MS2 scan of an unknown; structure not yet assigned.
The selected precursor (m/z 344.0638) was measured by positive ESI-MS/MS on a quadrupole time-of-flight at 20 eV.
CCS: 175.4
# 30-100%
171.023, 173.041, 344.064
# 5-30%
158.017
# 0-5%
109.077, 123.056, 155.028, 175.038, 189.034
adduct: [M+H]+
formula: C14H15ClFN3O2S
smiles: CCN(c1ccc(Cl)cc1F)S(=O)(=O)c1cnc2n1CCC2
